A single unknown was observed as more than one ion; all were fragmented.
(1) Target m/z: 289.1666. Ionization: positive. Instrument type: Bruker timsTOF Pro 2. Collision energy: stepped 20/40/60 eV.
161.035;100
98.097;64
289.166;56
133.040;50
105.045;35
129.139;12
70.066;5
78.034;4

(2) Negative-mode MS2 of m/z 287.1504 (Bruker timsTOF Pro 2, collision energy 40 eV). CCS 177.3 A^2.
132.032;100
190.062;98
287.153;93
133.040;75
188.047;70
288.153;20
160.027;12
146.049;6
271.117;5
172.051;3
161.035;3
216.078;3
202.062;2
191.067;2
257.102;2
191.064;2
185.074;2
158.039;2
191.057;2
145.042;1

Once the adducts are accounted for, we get 288.1593 from 289.1666 as [M+H]+; 288.1577 from 287.1504 as [M-H]-.
Q: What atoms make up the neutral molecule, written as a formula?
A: C15H20N4O2
Q: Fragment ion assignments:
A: from the [M+H]+ precursor, 161.035 C8H5N2O2+; 133.040 C7H5N2O+; 129.139 C7H17N2+; 105.045 C6H5N2+; 98.097 C6H12N+
Q: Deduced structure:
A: CN1CCC(N(C)C(=O)c2ccc3[nH]c(=O)[nH]c3c2)CC1
